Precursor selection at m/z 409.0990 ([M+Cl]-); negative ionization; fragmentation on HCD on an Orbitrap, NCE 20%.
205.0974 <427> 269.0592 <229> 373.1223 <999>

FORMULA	C19H22N2O4S
SMILES	O=S(=O)(CCc1ccccc1)Nc1ccc(OC)c(N2CCCC2=O)c1
